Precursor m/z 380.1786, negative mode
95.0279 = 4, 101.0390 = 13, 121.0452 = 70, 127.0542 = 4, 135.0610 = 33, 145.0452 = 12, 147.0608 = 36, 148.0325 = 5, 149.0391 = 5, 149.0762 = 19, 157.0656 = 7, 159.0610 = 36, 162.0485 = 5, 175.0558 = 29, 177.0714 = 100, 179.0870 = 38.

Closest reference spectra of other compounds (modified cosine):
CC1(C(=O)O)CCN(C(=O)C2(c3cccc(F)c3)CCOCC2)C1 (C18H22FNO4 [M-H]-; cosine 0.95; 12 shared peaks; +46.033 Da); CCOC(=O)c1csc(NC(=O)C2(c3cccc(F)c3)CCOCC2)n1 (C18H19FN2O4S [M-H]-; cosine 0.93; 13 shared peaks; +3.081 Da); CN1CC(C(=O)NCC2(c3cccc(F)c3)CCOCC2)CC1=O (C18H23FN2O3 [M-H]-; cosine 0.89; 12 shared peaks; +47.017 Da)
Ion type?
[M-H]-
Possible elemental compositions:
C22H24FN3O2 (+1.6 ppm), C19H28ClF4N (+3.2 ppm), C14H28F5N3OS (-3.8 ppm); 63 CHNOPSFCl formulas within 10 ppm
Proposed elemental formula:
C22H24FN3O2
Fragment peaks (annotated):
159.0610 C11H8F-; 157.0656 C11H9O-; 149.0762 C10H10F-; 147.0608 C10H8F-; 145.0452 C10H6F-; 135.0610 C9H8F-; 121.0452 C8H6F-; 101.0390 C8H5-
Compound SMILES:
c1(C)ccc2c(c1)nc(CNC(=O)C1(c3cccc(F)c3)CCOCC1)n2C
Instrument:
Bruker timsTOF Pro 2
Energy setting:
60 eV
Collision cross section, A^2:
194.1
